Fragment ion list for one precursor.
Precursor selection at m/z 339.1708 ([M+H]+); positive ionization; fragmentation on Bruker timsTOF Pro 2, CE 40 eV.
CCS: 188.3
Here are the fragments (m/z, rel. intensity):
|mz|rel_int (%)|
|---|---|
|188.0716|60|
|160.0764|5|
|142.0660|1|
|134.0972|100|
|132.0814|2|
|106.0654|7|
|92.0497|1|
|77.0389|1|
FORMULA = C20H22N2O3
SMILES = Cc1cccc(CCCOC(=O)c2ccc3c(c2)CCC(=O)N3C)n1
NAME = 3-(6-methylpyridin-2-yl)propyl 1-methyl-2-oxo-1,2,3,4-tetrahydroquinoline-6-carboxylate
